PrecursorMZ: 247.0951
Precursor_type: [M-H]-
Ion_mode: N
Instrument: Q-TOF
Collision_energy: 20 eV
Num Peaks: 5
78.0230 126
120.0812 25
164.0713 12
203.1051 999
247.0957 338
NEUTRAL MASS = 248.1022
PRECURSOR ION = C10H11N6O2-
NEUTRAL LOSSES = CO2 (carbon dioxide) to 203.1051
FORMULA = C10H12N6O2
SMILES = O=C(O)C1CCCN(c2ccc3nnnn3n2)C1
NAME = 1-{[1,2,3,4]tetrazolo[1,5-b]pyridazin-6-yl}piperidine-3-carboxylic acid
